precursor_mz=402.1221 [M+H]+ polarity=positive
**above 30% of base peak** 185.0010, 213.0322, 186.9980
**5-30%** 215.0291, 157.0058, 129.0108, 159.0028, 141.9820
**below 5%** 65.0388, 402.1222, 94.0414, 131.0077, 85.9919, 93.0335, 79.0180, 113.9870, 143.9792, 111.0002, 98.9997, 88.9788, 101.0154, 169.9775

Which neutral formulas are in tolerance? C12H20N9O3PS (+0.2 ppm), C20H20ClN3O4 (+1.5 ppm), C21H16ClN7 (-1.9 ppm), C17H22F2N3O2PS (+2.4 ppm), C12H25FN5O3PS2 (+6.9 ppm); 164 CHNOPSFCl formulas within 10 ppm. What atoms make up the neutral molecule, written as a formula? C20H20ClN3O4. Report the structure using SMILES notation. COc1cc(C(=O)NC(C)c2noc(-c3ccccc3)n2)cc(Cl)c1OCC. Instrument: Bruker timsTOF Pro 2. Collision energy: stepped 20/40/60 eV. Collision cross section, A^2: 199.6.
